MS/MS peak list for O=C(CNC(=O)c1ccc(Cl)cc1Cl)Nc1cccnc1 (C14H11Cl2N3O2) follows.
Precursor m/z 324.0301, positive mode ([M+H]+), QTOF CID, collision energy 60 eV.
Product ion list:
[78.0343 / 0.04; 79.0417 / 0.03; 95.0606 / 0.23; 107.0604 / 0.13; 108.9841 / 0.24; 121.0400 / 0.03; 144.9611 / 0.98; 172.9587 / 1.00]
Ion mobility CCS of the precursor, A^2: 177.3
